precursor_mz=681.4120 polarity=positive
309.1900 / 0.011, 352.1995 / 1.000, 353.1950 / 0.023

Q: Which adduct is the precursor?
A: [2M+Na]+
Q: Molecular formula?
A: C19H27N3O2
Q: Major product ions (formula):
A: 352.1995 C19H27N3NaO2+
Q: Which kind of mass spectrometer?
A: Bruker timsTOF Pro 2
Q: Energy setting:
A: 40 eV
Q: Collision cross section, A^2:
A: 262.9
